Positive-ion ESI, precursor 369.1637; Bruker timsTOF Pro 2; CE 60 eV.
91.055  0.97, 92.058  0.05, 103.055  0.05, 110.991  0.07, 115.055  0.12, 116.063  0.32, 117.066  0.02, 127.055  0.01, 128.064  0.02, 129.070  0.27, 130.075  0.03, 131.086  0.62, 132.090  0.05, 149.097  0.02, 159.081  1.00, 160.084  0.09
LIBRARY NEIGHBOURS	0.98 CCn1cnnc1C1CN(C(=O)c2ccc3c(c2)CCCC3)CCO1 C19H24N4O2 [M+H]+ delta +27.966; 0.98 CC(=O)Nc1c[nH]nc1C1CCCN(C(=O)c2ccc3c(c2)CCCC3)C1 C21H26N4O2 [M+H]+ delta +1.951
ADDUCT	[M+H]+
CANDIDATE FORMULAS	C15H23F3N2O5 (+1.4 ppm), C21H24N2O2S (+1.6 ppm), C13H29ClN6S2 (-5.3 ppm), C15H26ClF5O2 (+6.2 ppm), C14H26F5O3P (+6.7 ppm); 85 CHNOPSFCl formulas within 10 ppm
FORMULA	C21H24N2O2S
SMILES	C1CN(C(=O)c2cccs2)CCCN1C(=O)c1ccc2c(c1)CCCC2
